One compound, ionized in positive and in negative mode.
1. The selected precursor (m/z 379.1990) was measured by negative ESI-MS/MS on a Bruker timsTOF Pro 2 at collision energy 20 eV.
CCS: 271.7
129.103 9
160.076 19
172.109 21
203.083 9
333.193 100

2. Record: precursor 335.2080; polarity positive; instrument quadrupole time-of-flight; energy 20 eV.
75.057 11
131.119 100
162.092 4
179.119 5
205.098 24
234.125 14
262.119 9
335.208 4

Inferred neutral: 334.2008 from 379.1990 as [M+HCOO]-, 334.2007 from 335.2080 as [M+H]+
Which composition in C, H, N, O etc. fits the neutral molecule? C17H26N4O3
Fragment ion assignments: from the [M+HCOO]- precursor, 333.193 C17H25N4O3-, 203.083 C11H11N2O2-, 172.109 C7H14N3O2-, 160.076 C10H10NO-, 129.103 C6H13N2O-
Write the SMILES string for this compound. CC(=O)Nc1ccc(CCNC(=O)NCC(=O)NC(C)(C)C)cc1
